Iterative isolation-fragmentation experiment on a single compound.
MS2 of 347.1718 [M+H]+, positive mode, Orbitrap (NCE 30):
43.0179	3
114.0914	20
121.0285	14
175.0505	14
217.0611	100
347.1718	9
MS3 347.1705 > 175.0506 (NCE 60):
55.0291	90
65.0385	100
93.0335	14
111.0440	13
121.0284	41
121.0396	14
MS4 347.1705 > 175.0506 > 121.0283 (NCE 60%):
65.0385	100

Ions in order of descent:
C17H23N4O4+ -(C8H16N2O2)-> C9H7N2O2+ -(C2H2N2)-> C7H5O2+
Formula: C17H22N4O4
Smiles: Cc1nc(COc2ccccc2C(=O)NCC2CN(C)CCO2)no1
